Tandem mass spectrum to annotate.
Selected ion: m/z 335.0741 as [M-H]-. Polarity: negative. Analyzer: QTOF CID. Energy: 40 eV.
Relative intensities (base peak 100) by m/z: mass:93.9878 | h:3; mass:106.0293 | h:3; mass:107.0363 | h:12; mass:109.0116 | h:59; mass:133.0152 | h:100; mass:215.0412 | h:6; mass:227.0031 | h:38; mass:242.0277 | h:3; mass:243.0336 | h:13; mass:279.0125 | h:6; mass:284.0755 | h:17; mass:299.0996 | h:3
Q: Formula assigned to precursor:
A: C15H16ClN4OS-
Q: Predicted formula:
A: C15H17ClN4OS
Q: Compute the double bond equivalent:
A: 9
Q: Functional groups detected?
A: amide, nitrile, thiophene, pyrazole, aryl chloride
Q: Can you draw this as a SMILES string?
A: C(C)(C(=O)Nc1nn(C(C)(C)C)cc1C#N)c1ccc(Cl)s1
